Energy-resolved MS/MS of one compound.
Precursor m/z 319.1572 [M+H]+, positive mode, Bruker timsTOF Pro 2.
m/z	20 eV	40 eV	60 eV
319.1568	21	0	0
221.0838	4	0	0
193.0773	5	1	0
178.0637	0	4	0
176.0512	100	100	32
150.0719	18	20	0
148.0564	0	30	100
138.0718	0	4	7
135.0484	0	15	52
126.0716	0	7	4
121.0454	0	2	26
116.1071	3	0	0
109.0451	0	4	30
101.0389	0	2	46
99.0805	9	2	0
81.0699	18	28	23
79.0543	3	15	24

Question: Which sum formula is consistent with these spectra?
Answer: C16H19FN4O2
Question: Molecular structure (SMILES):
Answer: Cc1cc(F)cc(-n2cc(C(=O)NC3CCCOCC3)nn2)c1
